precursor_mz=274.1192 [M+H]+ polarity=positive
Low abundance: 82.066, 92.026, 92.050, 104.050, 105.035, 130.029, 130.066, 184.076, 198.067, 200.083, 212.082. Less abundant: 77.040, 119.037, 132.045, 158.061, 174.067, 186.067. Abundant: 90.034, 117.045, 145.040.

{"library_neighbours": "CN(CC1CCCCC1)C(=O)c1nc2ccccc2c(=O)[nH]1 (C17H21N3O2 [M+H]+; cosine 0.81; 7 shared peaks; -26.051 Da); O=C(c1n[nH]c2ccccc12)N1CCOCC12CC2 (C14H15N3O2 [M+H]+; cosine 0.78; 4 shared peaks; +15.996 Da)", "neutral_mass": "273.1113", "formula": "C14H15N3O3", "precursor_ion": "C14H16N3O3+", "name": "1-(4-oxo-3,4-dihydroquinazolin-2-yl)piperidine-4-carboxylic acid", "smiles": "O=C(O)C1CCN(c2nc3ccccc3c(=O)[nH]2)CC1", "instrument": "Bruker timsTOF Pro 2", "collision_energy": "60 eV", "ccs": "162.4"}
